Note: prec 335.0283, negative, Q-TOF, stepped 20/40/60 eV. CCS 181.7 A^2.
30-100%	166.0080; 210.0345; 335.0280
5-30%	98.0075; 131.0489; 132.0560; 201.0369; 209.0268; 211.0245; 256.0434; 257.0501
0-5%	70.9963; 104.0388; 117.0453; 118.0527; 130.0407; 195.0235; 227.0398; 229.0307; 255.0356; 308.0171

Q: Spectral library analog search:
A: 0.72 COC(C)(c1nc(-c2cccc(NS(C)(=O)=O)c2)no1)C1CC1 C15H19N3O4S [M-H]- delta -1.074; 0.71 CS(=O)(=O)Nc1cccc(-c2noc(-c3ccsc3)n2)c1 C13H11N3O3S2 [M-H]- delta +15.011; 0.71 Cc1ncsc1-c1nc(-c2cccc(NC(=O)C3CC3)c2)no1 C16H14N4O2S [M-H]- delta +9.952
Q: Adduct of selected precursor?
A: [M-H]-
Q: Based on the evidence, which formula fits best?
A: C13H12N4O3S2
Q: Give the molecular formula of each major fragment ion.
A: 257.0501 C12H9N4OS-, 256.0434 C12H8N4OS-, 210.0345 C8H8N3O2S-, 166.0080 C6H4N3OS-, 132.0560 C7H6N3-, 130.0407 C7H4N3-, 98.0075 C4H4NS-
Q: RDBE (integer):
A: 10
Q: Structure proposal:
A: c1ccc(-c2noc(-c3scnc3C)n2)cc1NS(C)(=O)=O
Q: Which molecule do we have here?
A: N-{3-[5-(4-methyl-1,3-thiazol-5-yl)-1,2,4-oxadiazol-3-yl]phenyl}methanesulfonamide
